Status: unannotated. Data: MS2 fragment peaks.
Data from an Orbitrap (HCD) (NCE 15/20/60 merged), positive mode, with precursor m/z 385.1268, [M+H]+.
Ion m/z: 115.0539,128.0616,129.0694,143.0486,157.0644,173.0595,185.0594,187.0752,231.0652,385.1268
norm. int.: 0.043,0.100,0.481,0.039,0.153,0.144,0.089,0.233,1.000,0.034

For [M+H]+ the neutral molecule weighs 385.1268 - 1.0073 = 384.1195.
Accurate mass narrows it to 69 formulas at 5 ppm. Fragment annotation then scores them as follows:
C14H17FN6O6 +0.4 ppm, 100%
C15H21N4O6P -0.9 ppm, 100%
C21H20O7 -3.6 ppm, 100%
Equal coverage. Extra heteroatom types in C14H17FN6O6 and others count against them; C21H20O7 stands (-3.6 ppm, RDBE 12).
MS2 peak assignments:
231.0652 C13H11O4+, loss of C8H10O3
187.0752 C12H11O2+, loss of C9H10O5
185.0594 C12H9O2+, loss of C9H12O5
173.0595 C11H9O2+, loss of C10H12O5
157.0644 C11H9O+, loss of C10H12O6
129.0694 C10H9+, loss of C11H12O7
128.0616 C10H8+, loss of C11H13O7
Fragment-to-structure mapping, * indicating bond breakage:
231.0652 *C1c2cc3c(cc2CC2COC(=O)C21)OCO3
Compound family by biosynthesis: Shikimates and Phenylpropanoids > Lignans
Producer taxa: Sinopodophyllum hexandrum, Dysosma versipellis, Condea verticillata
Conclusion: 4'-Demethyldeoxypodophyllotoxin, C21H20O7, COc1cc(C2c3cc4c(cc3CC3COC(=O)C32)OCO4)cc(OC)c1O.
